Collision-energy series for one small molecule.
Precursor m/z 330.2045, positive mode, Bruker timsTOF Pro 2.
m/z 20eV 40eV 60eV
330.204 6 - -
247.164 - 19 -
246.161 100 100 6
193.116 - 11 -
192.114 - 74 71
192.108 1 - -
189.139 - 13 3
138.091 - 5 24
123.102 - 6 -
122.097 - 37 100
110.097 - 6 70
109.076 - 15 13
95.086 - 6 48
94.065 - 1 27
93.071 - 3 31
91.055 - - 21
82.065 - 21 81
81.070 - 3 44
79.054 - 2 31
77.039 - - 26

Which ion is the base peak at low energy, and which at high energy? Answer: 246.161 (C14H20N3O+) and 122.097 (C8H12N+), respectively.
{"adduct": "[M+H]+", "fragments": "246.161 C14H20N3O+; 192.114 C10H14N3O+; 189.139 C12H17N2+; 122.097 C8H12N+; 110.097 C7H12N+; 109.076 C6H9N2+; 95.086 C7H11+; 93.071 C7H9+", "formula": "C16H23N7O", "smiles": "Cn1nnnc1CN1CC2CCCC2(c2nc(CC3CC3)no2)C1"}
